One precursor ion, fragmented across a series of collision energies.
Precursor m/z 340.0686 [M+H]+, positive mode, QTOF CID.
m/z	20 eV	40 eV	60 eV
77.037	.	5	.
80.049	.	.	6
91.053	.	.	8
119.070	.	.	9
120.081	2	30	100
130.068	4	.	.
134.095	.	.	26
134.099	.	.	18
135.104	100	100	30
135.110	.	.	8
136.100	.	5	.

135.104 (C9H13N+) rules the low-energy spectrum, and 120.081 (C8H10N+) rules the high-energy one.
Q: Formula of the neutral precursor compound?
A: C15H17NO4S2
Q: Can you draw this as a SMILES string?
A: Cc1ccc(C)c(N(C)S(=O)(=O)c2cc(C)c(C(=O)O)s2)c1
